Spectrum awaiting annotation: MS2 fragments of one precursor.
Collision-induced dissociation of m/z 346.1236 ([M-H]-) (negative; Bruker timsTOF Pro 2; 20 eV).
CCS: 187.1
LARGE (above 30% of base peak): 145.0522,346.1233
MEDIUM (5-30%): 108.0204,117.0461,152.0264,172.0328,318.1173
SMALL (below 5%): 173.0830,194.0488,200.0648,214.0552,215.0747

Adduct [M-H]- -> M = 346.1236 + 1.0073 = 347.1309 Da
Accurate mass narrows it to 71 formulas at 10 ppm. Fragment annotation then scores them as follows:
C15H15F2N7O +0.8 ppm, 100%
C17H19ClFN5 -1.2 ppm, 100%
C12H16F3N7O2 -2.5 ppm, 100%
C18H14FN7 +4.0 ppm, 100%
Explained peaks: C15H15F2N7O ties C18H14FN7. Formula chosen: C15H15F2N7O (+0.8 ppm, RDBE 11).
Going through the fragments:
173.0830 C9H9N4-, loss of C6H5F2N3O
172.0328 C6H4F2N3O-, loss of C9H10N4
152.0264 C6H3FN3O-, loss of C9H11FN4
145.0522 C7H5N4-, loss of C8H9F2N3O
108.0204 C4H2N3O-, loss of C11H12F2N4
We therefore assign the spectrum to CC(C(=O)Nc1cnn(CC(F)F)c1)n1nnc(-c2ccccc2)n1, a compound of formula C15H15F2N7O.
